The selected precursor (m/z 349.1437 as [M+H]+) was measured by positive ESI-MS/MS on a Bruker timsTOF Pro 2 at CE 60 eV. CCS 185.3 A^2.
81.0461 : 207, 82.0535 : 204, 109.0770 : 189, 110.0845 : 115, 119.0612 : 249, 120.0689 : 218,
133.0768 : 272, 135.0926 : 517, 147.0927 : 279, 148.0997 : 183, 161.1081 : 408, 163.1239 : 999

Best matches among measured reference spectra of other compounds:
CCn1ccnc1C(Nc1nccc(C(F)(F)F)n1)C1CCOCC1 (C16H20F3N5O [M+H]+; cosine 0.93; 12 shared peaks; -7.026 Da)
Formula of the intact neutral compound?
C17H21ClN4O2
Give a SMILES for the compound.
CCn1ccnc1C(NC(=O)c1ccc(Cl)cn1)C1CCOCC1
